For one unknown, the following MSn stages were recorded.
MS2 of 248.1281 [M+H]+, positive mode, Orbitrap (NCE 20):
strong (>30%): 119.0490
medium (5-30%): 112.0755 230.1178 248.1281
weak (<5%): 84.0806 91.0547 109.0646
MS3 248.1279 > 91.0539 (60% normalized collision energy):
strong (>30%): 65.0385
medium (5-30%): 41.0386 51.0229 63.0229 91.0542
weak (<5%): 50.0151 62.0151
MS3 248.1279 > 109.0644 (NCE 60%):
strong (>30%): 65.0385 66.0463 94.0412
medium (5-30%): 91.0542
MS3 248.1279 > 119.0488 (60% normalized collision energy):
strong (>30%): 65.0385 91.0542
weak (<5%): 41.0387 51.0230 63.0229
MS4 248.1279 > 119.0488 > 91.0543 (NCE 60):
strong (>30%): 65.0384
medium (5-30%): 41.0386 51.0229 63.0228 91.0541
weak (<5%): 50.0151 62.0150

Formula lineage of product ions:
C14H18NO3+ -(C7H11NO3)-> C7H7+
C14H18NO3+ -(C6H11NO2)-> C8H7O+ -(CO)-> C7H7+
Q: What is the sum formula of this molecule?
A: C14H17NO3
Q: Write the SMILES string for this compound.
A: Cc1ccc(C(=O)N2CCCC(C(=O)O)C2)cc1
